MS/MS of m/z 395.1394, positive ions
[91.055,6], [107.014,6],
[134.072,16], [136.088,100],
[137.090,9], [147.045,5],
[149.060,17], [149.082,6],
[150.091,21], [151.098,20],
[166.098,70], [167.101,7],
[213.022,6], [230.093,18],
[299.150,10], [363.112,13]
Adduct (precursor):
[M+H]+
MolecularFormula:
C17H22N4O5S
Which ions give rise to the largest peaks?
166.098 C8H12N3O+, 151.098 C7H11N4+, 149.060 C9H9O2+, 136.088 C7H10N3+, 134.072 C7H8N3+
Detected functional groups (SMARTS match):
methoxy; sulfonamide; benzene ring
What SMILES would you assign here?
COCc1nc2n(n1)CCCC2NS(=O)(=O)c1ccc2c(c1)OCCCO2
Instrument:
Bruker timsTOF Pro 2
Collision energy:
40 eV
Collision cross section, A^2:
194.4
